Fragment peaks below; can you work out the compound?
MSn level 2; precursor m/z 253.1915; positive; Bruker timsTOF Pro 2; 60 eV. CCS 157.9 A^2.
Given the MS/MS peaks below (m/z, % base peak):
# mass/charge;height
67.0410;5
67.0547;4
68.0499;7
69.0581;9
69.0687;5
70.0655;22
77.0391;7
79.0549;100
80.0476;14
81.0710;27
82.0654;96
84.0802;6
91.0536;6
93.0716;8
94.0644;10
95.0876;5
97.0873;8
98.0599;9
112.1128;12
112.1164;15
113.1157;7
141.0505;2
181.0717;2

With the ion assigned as [M+H-H2O]+, the free molecule has mass 253.1915 + 17.0033 = 270.1948.
My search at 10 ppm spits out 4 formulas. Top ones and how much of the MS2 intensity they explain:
C14H26N2O3 +1.6 ppm, 92%
C7H23FN8O2 +7.4 ppm, 44%
Fragment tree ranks C14H26N2O3 first (+1.6 ppm, RDBE 3).
Top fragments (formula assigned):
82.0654 C5H8N+, loss of C9H17NO2
81.0710 C6H9+, loss of C8H16N2O2
80.0476 C5H6N+, loss of C9H19NO2
79.0549 C6H7+, loss of C8H18N2O2
70.0655 C4H8N+, loss of C10H17NO2
These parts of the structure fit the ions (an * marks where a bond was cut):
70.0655 *CN(*)C1CC1
Structure: C1COCCC(NC(=O)N(CC(C)(C)O)C2CC2)C1 (C14H26N2O3).
